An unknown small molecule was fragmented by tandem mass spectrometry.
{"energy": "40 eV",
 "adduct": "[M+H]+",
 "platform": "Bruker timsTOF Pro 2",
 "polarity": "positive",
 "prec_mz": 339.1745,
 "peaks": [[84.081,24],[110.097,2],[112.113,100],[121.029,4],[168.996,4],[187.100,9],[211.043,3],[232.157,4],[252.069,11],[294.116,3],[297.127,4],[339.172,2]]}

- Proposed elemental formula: C17H26N2O3S
- Identify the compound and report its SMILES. CCN1CCCC(NC(=O)c2ccc(S(=O)(=O)C(C)C)cc2)C1
- Which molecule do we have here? N-(1-ethylpiperidin-3-yl)-4-(propane-2-sulfonyl)benzamide
